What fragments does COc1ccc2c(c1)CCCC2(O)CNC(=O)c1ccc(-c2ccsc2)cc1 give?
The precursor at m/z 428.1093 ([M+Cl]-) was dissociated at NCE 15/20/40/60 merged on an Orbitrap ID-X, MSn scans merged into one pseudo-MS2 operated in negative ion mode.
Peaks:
mass | height [%]
108.021 | 85
151.076 | 50
166.018 | 29
192.034 | 100
344.116 | 48
